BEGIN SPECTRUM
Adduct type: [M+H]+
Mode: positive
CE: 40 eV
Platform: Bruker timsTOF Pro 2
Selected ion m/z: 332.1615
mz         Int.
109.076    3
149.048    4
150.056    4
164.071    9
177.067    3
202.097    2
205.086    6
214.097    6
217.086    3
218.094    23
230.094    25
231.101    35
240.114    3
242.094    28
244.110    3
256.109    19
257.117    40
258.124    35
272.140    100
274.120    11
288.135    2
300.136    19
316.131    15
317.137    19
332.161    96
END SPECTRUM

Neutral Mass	331.1532
Precursor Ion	C17H22N3O4+
Fragments	317.137 C16H19N3O4+; 300.136 C16H18N3O3+; 272.140 C15H18N3O2+; 258.124 C14H16N3O2+; 256.109 C14H14N3O2+; 242.094 C13H12N3O2+; 230.094 C12H12N3O2+; 218.094 C11H12N3O2+
Neutral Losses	CH3 (a methyl radical) to 317.137; CH4O (methanol) to 300.136; C3H6O2 (C3H6O2 (methyl acetate or propionic acid)) to 258.124
Formula	C17H21N3O4
Rdbe	9
Groups	ester, methoxy, benzene ring
Smiles	COC(=O)C1CCc2nnc(-c3ccc(OC)cc3OC)n2CC1
Name	methyl 3-(2,4-dimethoxyphenyl)-5H,6H,7H,8H,9H-[1,2,4]triazolo[4,3-a]azepine-7-carboxylate
